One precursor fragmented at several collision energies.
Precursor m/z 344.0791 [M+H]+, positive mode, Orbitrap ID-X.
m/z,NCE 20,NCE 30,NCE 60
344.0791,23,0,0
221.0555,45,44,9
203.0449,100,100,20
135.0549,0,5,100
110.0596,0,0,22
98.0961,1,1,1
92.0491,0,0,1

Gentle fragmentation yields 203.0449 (C10H7N2O3+) as the main ion, while stronger fragmentation makes 135.0549 (C7H7N2O+) the main ion.
FRAGMENTS	203.0449 C10H7N2O3+; 135.0549 C7H7N2O+
FORMULA	C17H14ClN3O3
SMILES	Cc1ccn2c(=O)c(C(=O)NCc3ccccc3Cl)c(O)nc2c1
